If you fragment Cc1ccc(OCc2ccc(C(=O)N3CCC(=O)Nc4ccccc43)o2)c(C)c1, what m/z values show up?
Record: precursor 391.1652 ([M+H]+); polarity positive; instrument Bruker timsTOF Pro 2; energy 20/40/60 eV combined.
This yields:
169.077;9 C11H9N2+
173.085;19 C11H11NO+
181.077;7 C12H9N2+
187.087;10 C11H11N2O+
197.074;10 C12H9N2O+
199.087;17 C12H11N2O+
209.072;13 C13H9N2O+
215.082;21 C12H11N2O2+
223.087;12 C14H11N2O+
227.082;19 C13H11N2O2+
229.087;50 C14H13O3+
241.098;30 C14H13N2O2+
251.082;12 C15H11N2O2+
269.093;100 C15H13N2O3+
Ion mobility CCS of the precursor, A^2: 189.9
